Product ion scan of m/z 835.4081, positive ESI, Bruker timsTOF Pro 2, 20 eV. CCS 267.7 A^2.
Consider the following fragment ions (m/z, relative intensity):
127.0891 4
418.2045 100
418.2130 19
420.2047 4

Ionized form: [2M+H]+
Suggest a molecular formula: C18H26F3N5O3
Predicted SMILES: Cc1nn(CC(F)(F)F)c(C)c1C1COCCN1C(=O)CN1CCN(C)C(=O)C1
